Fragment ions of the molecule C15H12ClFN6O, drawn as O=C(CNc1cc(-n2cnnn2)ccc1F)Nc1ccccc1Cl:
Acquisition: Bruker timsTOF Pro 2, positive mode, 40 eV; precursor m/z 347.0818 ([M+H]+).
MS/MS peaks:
164.0628: 100
136.0441: 51
146.0721: 16
118.0533: 12
151.0550: 12
117.0456: 7
123.0489: 5
144.0569: 3
CCS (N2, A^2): 183.5
